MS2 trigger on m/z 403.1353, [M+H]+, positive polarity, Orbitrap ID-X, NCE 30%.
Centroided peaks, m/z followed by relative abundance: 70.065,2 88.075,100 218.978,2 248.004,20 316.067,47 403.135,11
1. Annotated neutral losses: C4H9NO (morpholine) to 316.067
2. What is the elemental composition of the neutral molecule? C17H26N2O5S2
3. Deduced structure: CC1(N2CCOCC2)CCN(S(=O)(=O)c2cccc(S(C)(=O)=O)c2)CC1
